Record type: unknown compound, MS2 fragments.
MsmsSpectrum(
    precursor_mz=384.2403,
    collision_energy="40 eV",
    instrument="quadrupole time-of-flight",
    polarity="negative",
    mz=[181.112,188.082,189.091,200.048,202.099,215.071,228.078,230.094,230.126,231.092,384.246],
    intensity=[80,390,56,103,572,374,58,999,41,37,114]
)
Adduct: [M-H]-
Formula: C21H31N5O2
Smiles: Cc1nn(C)c2[nH]c(=O)c(CCC(=O)N3CCC(CN4CCCC4)C3)c(C)c12
